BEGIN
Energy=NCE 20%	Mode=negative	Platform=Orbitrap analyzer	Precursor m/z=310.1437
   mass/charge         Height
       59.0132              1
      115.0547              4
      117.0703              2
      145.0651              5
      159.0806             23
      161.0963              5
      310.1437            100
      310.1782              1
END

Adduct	[M-H]-
Neutral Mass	311.1521
Precursor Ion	C19H20NO3-
Fragments	161.0963 C11H13O-, 159.0806 C11H11O-, 145.0651 C10H9O-, 115.0547 C9H7-
Formula	C19H21NO3
Rdbe	10
Groups	amide, methoxy, benzene ring
Smiles	COc1cccc(NC(=O)C2(c3ccccc3)CCOCC2)c1
